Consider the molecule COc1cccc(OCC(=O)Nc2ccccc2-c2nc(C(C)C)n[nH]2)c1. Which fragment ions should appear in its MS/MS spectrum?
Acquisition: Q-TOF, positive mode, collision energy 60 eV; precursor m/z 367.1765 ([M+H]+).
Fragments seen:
│ MZ │ norm. int. │
│ 215.1298 │ 0.57 │
│ 211.0991 │ 0.35 │
│ 199.0988 │ 0.70 │
│ 187.0980 │ 0.26 │
│ 146.0720 │ 0.28 │
│ 129.0455 │ 0.39 │
│ 118.0604 │ 0.57 │
│ 117.0581 │ 0.55 │
│ 107.0497 │ 0.71 │
│ 92.0262 │ 0.69 │
│ 91.0548 │ 0.31 │
│ 77.0392 │ 1.00 │
